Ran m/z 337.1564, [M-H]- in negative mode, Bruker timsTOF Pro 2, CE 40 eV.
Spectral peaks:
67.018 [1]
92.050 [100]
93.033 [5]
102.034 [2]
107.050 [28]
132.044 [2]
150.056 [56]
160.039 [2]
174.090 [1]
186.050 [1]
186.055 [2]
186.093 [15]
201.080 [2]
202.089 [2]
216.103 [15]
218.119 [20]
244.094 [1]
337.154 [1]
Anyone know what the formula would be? C20H22N2O3
Can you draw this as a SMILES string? COc1cccc(C(=O)N2CCC(C(=O)Nc3ccccc3)CC2)c1
Common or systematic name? 1-(3-methoxybenzoyl)-N-phenylpiperidine-4-carboxamide
